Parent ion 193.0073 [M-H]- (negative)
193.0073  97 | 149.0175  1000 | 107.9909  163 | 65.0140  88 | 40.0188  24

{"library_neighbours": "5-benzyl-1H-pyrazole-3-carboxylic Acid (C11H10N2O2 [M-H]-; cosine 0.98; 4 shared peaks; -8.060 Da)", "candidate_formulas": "C7H8ClFO3 (-0.1 ppm), C6H8FO4P (+0.8 ppm), C8H6N2O2S (-2.2 ppm), C5H4F2N2O4 (+3.4 ppm), C8H3F5 (-4.7 ppm)", "formula": "C8H6N2O2S", "smiles": "O=C(O)c1cc(-c2cccs2)[nH]n1", "instrument": "Orbitrap ID-X", "collision_energy": "NCE 15%"}
